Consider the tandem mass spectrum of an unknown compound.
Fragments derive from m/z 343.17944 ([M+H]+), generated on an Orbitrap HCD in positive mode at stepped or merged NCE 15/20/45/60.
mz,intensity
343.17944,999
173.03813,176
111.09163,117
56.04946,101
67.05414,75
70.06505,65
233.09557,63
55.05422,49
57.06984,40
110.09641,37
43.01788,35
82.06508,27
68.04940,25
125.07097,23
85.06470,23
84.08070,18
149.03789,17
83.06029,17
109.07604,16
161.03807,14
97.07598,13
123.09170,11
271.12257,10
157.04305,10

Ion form [M+H]+; neutral M computed as 343.17944 - 1.0073 = 342.1722.
Mass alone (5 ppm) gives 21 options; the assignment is C15H26N4O3S, error -1.2 ppm, RDBE 5.
Identify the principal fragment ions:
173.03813 C6H9N2O2S+, loss of C9H18N2O
111.09163 C6H11N2+, loss of C9H16N2O3S
70.06505 C4H8N+, loss of C11H19N3O3S; pyrrolinium (proline/pyrrolidine immonium)
67.05414 C5H7+, loss of C10H20N4O3S
56.04946 C3H6N+, loss of C12H21N3O3S
Possible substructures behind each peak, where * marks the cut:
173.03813 *S(=O)(=O)c1c(C)nn(C)c1C
111.09163 *c1c(C)nn(C)c1C
70.06505 *C1CCN(*)C1
Our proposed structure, Cc1nn(C)c(C)c1S(=O)(=O)NC1CCN(C2CCOCC2)C1, matches the formula C15H26N4O3S.
